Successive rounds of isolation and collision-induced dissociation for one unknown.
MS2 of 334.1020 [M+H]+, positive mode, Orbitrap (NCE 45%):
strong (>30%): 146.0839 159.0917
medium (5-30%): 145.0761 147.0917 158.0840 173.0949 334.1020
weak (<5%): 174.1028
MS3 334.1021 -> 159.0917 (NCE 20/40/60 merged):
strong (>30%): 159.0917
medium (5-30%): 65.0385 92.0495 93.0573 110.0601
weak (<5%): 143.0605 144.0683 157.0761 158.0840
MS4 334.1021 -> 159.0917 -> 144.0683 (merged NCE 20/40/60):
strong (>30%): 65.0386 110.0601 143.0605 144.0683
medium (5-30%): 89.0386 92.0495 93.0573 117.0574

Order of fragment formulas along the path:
C16H17FN3O2S+ -(C6H6FNO2S)-> C10H11N2+ -(CH3)-> C9H8N2+
- Best-fit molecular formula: C16H16FN3O2S
- Propose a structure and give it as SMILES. c1cc(S(=O)(=O)NCCc2cn3ccc(C)cc3n2)ccc1F
